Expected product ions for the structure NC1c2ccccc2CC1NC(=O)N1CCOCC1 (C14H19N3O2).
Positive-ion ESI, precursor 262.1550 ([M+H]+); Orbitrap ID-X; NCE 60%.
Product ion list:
up to 5%: 45.0333 [C2H5O+]
5 to 30%: 42.0337 [C2H4N+], 114.0546 [C5H8NO2+]
over 30%: 70.0284 [C3H4NO+]
